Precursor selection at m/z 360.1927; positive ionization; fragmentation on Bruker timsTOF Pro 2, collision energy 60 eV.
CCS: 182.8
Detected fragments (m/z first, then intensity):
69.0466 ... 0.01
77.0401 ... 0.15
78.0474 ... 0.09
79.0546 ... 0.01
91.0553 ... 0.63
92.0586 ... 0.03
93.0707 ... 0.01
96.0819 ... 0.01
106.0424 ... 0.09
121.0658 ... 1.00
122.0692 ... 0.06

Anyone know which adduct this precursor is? [M+H]+
Annotate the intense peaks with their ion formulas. 121.0658 C8H9O+; 91.0553 C7H7+; 78.0474 C6H6+; 77.0401 C6H5+
m/z 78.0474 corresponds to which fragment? C6H6+
Loss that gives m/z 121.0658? C11H17N3O3
Proposed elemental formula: C19H25N3O4
Structure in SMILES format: COc1cccc(COCC(=O)NC2CC(Cn3ccnc3)CC2O)c1
